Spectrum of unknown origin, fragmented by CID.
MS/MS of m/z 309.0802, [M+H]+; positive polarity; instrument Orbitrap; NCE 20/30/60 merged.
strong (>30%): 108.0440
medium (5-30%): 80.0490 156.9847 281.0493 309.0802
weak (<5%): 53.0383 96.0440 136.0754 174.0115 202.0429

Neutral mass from [M+H]+: 309.0802 - 1.0073 = 308.0729 Da.
Elemental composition C15H14ClFN2O2 (+0.5 ppm, RDBE 9), picked from 33 formulas within 5 ppm.
Fragment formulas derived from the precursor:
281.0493 C13H11ClFN2O2+, loss of ethylene (C2H4)
156.9847 C7H3ClFO+, loss of C8H12N2O
108.0440 C6H6NO+, loss of C9H9ClFNO
96.0440 C5H6NO+, loss of C10H9ClFNO
80.0490 C5H6N+, loss of C10H9ClFNO2
The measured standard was 2-CHLORO-N-[(2-ETHOXYPYRIDIN-3-YL)METHYL]-5-FLUOROBENZAMIDE (C15H14ClFN2O2), SMILES CCOc1ncccc1CNC(=O)c1cc(F)ccc1Cl.
